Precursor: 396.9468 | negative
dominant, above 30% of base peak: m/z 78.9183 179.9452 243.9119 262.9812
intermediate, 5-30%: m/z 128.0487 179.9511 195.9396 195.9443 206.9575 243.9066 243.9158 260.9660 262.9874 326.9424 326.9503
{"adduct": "[M-H]-", "neutral_mass": "397.9548", "formula": "C12H10BrF3N2O3S", "name": "3-bromo-5-{[3-hydroxy-3-(trifluoromethyl)pyrrolidin-1-yl]sulfonyl}benzonitrile", "smiles": "c1c(Br)cc(C#N)cc1S(=O)(=O)N1CCC(O)(C(F)(F)F)C1", "instrument": "Bruker timsTOF Pro 2", "collision_energy": "stepped 20/40/60 eV", "ccs": "166.2"}
